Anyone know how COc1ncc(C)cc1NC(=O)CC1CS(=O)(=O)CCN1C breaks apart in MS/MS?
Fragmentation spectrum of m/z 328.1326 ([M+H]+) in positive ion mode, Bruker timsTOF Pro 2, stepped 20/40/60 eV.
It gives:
82.066:6[C5H8N+] 83.073:3[C5H9N+] 120.012:4[C3H6NO2S+] 121.077:6[C7H9N2+] 124.064:18[C6H8N2O+] 139.087:9[C7H11N2O+] 148.043:100[C5H10NO2S+] 149.071:3[C8H9N2O+] 181.098:22[C9H13N2O2+] 328.133:16[C14H22N3O4S+]
